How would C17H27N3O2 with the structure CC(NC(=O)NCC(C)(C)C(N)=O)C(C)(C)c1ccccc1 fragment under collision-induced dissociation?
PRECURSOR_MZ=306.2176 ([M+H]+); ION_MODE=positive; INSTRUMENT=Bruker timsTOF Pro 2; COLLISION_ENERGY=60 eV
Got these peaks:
65.039:2 69.034:8 70.065:4 72.081:91 77.039:10 79.054:13 82.065:3 88.076:3 91.055:100 98.061:6 100.076:93 103.054:8 105.070:58
